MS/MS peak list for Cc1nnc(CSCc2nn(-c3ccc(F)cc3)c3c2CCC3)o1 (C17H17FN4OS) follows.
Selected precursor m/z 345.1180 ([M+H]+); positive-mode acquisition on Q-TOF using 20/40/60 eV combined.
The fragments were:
BIG PEAKS, > 30 %:
215.0988 [C13H12FN2+]
MID-SIZE PEAKS, 5–30 %:
345.1187 [C17H18FN4OS+], 247.0706 [C13H12FN2S+], 174.0721, 135.0485, 112.0220, 175.0785
SMALL PEAKS, ≤ 5 %:
148.0567, 188.0858, 95.0294 [C6H4F+]
